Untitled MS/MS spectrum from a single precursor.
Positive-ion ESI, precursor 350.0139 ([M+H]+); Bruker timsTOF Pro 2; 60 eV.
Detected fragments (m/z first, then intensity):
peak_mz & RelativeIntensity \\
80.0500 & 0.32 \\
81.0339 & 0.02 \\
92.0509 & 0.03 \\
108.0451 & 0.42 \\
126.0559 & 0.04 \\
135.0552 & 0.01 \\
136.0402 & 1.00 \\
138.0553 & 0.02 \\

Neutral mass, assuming [M+H]+: 350.0139 - 1.0073 = 349.0066 Da.
Elemental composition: C14H12BrN3O3, +1.2 ppm, RDBE 10.
Formulas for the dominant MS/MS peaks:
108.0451 C6H6NO+, loss of C8H7BrN2O2
92.0509 C6H6N+, loss of C8H7BrN2O3
80.0500 C5H6N+, loss of C9H7BrN2O3
Fragmentation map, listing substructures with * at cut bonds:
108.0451 *Oc1nc(C)ccc1*
92.0509 *c1ccc(C)nc1*
Annotation: CCOc1nc(C)ccc1-c1nc(-c2ccc(Br)o2)no1, C14H12BrN3O3
